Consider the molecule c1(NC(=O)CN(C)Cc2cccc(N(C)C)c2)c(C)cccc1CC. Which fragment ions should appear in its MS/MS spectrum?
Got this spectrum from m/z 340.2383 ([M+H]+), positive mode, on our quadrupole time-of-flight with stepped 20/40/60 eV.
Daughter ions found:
| m/z | rel. int. | ion |
|---|---|---|
| 77.0385 | 6 | C6H5+ |
| 91.0545 | 17 | C7H7+ |
| 93.0701 | 6 | C7H9+ |
| 94.0653 | 4 |  |
| 105.0701 | 3 | C8H9+ |
| 118.0655 | 7 | C8H8N+ |
| 119.0731 | 8 | C8H9N+ |
| 132.0806 | 2 | C9H10N+ |
| 133.0890 | 4 | C9H11N+ |
| 134.0968 | 100 | C9H12N+ |
| 177.1390 | 10 | C11H17N2+ |
| 340.2389 | 24 | C21H30N3O+ |
Ion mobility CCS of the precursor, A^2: 184.7
